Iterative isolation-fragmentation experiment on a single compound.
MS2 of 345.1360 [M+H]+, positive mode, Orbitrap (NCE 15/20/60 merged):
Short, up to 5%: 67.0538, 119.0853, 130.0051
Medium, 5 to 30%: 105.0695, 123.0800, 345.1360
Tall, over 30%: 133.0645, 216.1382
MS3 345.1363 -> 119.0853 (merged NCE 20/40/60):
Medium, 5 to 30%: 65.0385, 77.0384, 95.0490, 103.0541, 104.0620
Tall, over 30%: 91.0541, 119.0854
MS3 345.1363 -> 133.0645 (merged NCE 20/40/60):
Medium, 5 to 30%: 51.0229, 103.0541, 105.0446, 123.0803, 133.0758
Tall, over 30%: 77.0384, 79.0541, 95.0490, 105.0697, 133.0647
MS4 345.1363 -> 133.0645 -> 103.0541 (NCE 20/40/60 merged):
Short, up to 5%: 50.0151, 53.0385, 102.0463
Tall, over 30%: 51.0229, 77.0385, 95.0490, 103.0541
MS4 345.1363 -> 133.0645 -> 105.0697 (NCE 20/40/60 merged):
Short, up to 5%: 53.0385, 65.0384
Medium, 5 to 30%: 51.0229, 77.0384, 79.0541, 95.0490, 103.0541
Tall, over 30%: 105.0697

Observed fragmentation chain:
C19H22ClN2O2+ -(C10H13ClN2O)-> C9H9O+ -(CH2O)-> C8H7+
C19H22ClN2O2+ -(C10H13ClN2O)-> C9H9O+ -(CO)-> C8H9+
1. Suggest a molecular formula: C19H21ClN2O2
2. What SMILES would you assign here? C1CC(Oc2ncccc2Cl)CCN1C(=O)c1ccc(C)c(C)c1
